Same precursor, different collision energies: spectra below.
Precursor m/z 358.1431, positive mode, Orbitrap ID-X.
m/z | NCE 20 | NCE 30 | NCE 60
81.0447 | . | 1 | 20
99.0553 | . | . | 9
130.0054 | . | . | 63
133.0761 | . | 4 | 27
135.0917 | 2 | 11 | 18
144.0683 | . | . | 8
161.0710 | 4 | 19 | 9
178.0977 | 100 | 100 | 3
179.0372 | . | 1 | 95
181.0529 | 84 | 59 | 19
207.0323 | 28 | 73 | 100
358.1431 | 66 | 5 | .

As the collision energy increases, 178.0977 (C9H12N3O+) gives way to 207.0323 (C10H8ClN2O+) as the dominant ion.
{"adduct": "[M+H]+", "fragments": "207.0323 C10H8ClN2O+; 181.0529 C9H10ClN2+; 179.0372 C9H8ClN2+; 178.0977 C9H12N3O+; 161.0710 C9H9N2O+; 135.0917 C8H11N2+; 133.0761 C8H9N2+; 81.0447 C4H5N2+", "formula": "C18H20ClN5O", "smiles": "CCc1nc2ccc(Cl)cn2c1C(=O)N1CCCC(c2ccn[nH]2)C1"}
